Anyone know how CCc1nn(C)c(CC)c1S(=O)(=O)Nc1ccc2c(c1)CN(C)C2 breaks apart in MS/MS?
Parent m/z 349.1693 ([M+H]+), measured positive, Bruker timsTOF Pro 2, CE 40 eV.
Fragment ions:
70.066 | 15.8
91.055 | 19.7
92.063 | 36.8
119.074 | 44.7
120.081 | 73.6
121.089 | 53.4
135.092 | 11.0
137.108 | 24.6
147.093 | 32.9
148.100 | 100.0
167.064 | 25.1
201.070 | 68.8
212.118 | 29.5
226.135 | 86.2
240.152 | 10.3
256.181 | 26.0
Ion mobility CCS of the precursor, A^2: 192.7
